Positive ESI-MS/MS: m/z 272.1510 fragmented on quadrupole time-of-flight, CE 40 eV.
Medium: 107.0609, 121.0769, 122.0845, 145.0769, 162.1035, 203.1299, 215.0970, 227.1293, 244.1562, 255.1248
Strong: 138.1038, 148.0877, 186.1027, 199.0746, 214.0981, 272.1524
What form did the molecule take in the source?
[M+H]+
Provide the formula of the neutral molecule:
C14H17N5O
Which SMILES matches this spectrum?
Cc1nc(O)c2c(n1)CN(c1nc(C)nc(C)c1C)C2
